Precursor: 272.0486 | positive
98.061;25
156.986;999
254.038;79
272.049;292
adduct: [M+H]+
formula: C12H11ClFNO3
precursor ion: C12H12ClFNO3+
fragments: 254.038 C12H10ClFNO2+, 156.986 C7H3ClFO+
groups: carboxylic acid, amide, benzene ring, pyrrolidine, aryl fluoride, aryl chloride
smiles: O=C(O)C1CCN(C(=O)c2ccc(Cl)cc2F)C1
instrument: Bruker timsTOF Pro 2
collision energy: 20 eV
ccs: 155.8
